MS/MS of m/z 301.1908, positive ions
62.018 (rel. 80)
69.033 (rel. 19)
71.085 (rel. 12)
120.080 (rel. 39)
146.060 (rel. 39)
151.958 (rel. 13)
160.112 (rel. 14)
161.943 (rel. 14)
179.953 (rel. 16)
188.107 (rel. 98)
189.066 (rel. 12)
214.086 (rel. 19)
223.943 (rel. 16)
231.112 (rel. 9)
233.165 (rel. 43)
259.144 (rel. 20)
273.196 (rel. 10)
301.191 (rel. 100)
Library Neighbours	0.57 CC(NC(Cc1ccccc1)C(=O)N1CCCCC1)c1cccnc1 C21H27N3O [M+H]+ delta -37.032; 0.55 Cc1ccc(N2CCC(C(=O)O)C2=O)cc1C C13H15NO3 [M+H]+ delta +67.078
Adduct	[M+H]+
Neutral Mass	300.1838
Formula	C18H24N2O2
Precursor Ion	C18H25N2O2+
Fragments	259.144 C15H19N2O2+; 233.165 C14H21N2O+; 214.086 C13H12NO2+; 188.107 C12H14NO+; 160.112 C11H14N+; 146.060 C9H8NO+; 120.080 C8H10N+; 69.033 C4H5O+
Groups	amide; benzene ring
Smiles	C(=O)(C1CC1)N1CCc2c(C(=O)NCCC(C)C)cccc21
Name	1-CYCLOPROPANECARBONYL-N-(3-METHYLBUTYL)-2,3-DIHYDRO-1H-INDOLE-4-CARBOXAMIDE
Instrument	Orbitrap ID-X
Collision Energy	NCE 30%
